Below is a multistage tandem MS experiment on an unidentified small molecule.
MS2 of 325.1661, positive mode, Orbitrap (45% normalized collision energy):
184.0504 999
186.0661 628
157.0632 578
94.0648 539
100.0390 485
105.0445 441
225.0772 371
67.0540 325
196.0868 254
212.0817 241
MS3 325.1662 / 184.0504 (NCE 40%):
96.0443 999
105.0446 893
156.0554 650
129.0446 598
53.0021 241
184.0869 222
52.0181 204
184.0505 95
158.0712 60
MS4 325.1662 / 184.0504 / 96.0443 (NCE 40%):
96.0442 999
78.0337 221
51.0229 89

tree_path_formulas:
C18H21N4O2+, minus C8H15NO gives C10H6N3O+, minus C5N2 gives C5H6NO+
{"adduct": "[M+H]+", "formula": "C18H20N4O2", "smiles": "O=C(c1cnc(-c2ccccn2)nc1)N(CC1CCOC1)C1CC1"}
